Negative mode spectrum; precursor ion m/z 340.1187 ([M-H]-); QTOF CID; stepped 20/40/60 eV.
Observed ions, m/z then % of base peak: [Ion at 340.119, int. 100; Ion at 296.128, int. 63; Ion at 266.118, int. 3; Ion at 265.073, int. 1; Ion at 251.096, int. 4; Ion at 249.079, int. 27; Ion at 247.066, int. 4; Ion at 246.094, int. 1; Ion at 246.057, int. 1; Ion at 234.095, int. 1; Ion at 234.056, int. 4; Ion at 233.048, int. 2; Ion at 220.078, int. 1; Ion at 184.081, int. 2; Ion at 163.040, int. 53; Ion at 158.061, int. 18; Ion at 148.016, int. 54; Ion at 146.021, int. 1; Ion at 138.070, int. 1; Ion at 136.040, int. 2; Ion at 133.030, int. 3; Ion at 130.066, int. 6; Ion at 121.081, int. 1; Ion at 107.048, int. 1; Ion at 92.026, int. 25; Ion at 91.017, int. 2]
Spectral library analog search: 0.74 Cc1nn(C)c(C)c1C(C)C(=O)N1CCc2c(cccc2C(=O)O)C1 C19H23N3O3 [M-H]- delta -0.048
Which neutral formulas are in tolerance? C17H21F2NO2S (-0.4 ppm), C19H19NO5 (-1.0 ppm), C14H28ClNO2S2 (+2.9 ppm), C12H25ClN3O4P (-3.4 ppm); 61 CHNOPSFCl formulas within 10 ppm
Give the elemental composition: C19H19NO5
Assign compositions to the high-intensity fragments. 296.128 C18H18NO3-, 266.118 C17H16NO2-, 234.056 C15H8NO2-, 163.040 C9H7O3-, 158.061 C10H8NO-, 148.016 C8H4O3-, 130.066 C9H8N-, 92.026 C6H4O-
Connectivity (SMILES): COc1ccc(OC)c(C(=O)N2CCc3c(cccc3C(=O)O)C2)c1
